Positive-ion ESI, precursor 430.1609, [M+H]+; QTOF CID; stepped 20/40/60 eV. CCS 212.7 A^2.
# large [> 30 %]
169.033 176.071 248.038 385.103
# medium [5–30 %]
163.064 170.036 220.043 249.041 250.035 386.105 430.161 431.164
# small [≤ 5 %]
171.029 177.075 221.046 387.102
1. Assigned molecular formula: C22H24FN3O3S
2. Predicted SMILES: O(C)c1cc(-c2nc(C(=O)NCC(c3cccc(F)c3)N(C)C)cs2)ccc1OC
